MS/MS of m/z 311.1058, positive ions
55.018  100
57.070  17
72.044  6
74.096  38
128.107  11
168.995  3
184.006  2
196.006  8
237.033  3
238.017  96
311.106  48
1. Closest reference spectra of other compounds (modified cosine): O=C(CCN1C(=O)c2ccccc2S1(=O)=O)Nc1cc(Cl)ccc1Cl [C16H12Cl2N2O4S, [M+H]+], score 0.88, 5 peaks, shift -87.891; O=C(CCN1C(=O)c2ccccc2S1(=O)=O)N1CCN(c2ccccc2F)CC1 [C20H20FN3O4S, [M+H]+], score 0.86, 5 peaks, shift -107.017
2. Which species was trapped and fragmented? [M+H]+
3. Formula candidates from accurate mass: C17H15ClN4 (0.0 ppm), C14H18N2O4S (-0.7 ppm), C9H19ClN6O2S (+2.1 ppm), C9H18F4N2O3S (+3.5 ppm), C7H15F5N6S (-4.5 ppm); 27 CHNOPSFCl formulas within 5 ppm
4. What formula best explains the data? C14H18N2O4S
5. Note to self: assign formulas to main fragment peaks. 238.017 C10H8NO4S+, 196.006 C8H6NO3S+, 128.107 C7H14NO+, 74.096 C4H12N+, 72.044 C3H6NO+, 57.070 C4H9+, 55.018 C3H3O+
6. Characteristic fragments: 57.070 = butyl cation
7. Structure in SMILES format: CC(C)CNC(=O)CCN1C(=O)c2ccccc2S1(=O)=O
8. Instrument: Orbitrap ID-X
9. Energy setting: stepped or merged NCE 20/30/60
